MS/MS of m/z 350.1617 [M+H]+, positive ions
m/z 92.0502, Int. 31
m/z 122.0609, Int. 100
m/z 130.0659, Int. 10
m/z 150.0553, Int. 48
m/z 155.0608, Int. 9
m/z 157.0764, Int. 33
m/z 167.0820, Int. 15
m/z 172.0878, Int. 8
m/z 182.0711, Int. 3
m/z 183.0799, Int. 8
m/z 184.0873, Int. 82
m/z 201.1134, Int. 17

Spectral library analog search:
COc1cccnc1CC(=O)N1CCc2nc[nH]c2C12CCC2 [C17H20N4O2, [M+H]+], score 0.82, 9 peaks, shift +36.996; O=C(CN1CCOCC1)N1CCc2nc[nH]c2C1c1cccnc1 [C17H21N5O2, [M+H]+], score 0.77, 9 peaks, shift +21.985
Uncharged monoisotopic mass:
349.1539
State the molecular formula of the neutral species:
C19H19N5O2
Peak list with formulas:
201.1134 C11H13N4+, 184.0873 C11H10N3+, 167.0820 C8H11N2O2+, 157.0764 C10H9N2+, 155.0608 C10H7N2+, 150.0553 C8H8NO2+, 122.0609 C7H8NO+, 92.0502 C6H6N+
Double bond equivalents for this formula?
13
Structure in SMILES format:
COc1cccnc1CC(=O)N1CCc2nc[nH]c2C1c1cccnc1
Which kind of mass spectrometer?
Bruker timsTOF Pro 2
CE:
40 eV
CCS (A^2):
184.6
